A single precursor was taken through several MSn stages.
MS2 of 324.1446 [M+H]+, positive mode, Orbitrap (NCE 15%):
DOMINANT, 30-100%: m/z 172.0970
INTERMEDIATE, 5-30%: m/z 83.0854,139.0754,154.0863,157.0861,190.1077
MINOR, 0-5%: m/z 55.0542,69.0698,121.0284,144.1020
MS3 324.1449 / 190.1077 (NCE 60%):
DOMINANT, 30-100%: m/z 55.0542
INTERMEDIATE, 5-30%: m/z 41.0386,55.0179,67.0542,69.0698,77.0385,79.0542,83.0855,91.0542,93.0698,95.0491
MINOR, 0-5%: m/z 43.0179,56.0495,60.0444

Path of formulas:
C16H22NO6+, minus C8H6O2 gives C8H16NO4+
What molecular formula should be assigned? C16H21NO6
What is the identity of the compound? Remetinostat
Structure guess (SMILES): COC(=O)c1ccc(OC(=O)CCCCCCC(=O)NO)cc1
